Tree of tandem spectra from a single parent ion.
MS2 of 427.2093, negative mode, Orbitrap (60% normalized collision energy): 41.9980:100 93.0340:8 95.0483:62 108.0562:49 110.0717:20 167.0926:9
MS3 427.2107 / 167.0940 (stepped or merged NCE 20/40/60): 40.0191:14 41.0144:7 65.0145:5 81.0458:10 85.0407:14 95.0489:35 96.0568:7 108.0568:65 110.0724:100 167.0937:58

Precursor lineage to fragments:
C21H27N6O4-, minus C14H16N2O3 gives C7H11N4O-
Adduct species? [M-H]-. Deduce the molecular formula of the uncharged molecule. C21H28N6O4. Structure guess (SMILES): CNC(=O)Cn1nc(NC(=O)NC(C)c2ccc(OCC(=O)NC3CC3)cc2)cc1C.
